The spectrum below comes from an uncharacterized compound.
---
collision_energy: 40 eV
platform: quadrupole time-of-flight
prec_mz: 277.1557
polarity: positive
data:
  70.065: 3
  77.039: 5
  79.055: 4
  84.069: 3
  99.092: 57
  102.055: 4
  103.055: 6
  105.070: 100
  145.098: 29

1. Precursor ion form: [M+H]+
2. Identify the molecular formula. C15H20N2O3
3. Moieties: carboxylic acid; amide; tertiary amine; benzene ring; piperazine
4. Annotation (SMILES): O=C(Cc1ccccc1C)N1CCN(CC(=O)O)CC1
